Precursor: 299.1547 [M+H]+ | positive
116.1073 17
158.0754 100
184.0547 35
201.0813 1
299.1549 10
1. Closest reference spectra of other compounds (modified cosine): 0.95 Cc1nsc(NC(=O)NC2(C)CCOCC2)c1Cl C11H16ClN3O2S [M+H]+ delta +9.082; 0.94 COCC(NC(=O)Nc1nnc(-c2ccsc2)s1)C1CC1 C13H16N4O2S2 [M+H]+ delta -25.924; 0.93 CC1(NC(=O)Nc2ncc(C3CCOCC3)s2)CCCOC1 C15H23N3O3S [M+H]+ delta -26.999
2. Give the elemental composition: C13H22N4O2S
3. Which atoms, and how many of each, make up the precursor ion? C13H23N4O2S+
4. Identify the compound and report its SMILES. CCCCc1nnc(NC(=O)NC2(CO)CCCC2)s1
5. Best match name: 3-(5-butyl-1,3,4-thiadiazol-2-yl)-1-[1-(hydroxymethyl)cyclopentyl]urea
6. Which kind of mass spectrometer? Bruker timsTOF Pro 2
7. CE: 20 eV
8. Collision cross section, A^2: 174.6
